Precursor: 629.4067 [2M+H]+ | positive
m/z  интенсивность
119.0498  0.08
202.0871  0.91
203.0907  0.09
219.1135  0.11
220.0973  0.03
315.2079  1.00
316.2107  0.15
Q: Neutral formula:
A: C19H26N2O2
Q: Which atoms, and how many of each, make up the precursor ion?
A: C38H53N4O4+
Q: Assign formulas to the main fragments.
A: 315.2079 C19H27N2O2+; 219.1135 C12H15N2O2+; 202.0871 C12H12NO2+; 119.0498 C8H7O+
Q: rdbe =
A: 8
Q: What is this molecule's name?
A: 3-[(2-oxopyrrolidin-1-yl)methyl]-N-[(1-propylcyclopropyl)methyl]benzamide
Q: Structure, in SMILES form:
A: N(CC1(CCC)CC1)C(=O)c1cccc(CN2CCCC2=O)c1
Q: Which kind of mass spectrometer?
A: Bruker timsTOF Pro 2
Q: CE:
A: 20/40/60 eV combined
Q: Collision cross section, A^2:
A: 250.0
